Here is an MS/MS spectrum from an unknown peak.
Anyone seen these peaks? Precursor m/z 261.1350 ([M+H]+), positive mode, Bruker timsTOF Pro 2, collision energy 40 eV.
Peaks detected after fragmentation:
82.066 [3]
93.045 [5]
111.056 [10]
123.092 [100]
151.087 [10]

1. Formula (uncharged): C13H16N4O2
2. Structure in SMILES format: Cc1nn(C)c(C)c1CC(=O)Nc1cccnc1O
